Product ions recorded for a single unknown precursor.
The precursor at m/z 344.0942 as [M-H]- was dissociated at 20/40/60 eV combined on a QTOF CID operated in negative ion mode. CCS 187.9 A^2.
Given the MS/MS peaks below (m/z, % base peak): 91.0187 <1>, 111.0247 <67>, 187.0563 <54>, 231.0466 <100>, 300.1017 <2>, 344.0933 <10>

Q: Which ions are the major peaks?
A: 187.0563 C12H8FO-, 111.0247 C6H4FO-
Q: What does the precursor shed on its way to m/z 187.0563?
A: C6H7NO4
Q: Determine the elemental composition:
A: C18H16FNO5
Q: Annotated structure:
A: O=C(O)C1COCCN1C(=O)c1ccc(Oc2cccc(F)c2)cc1
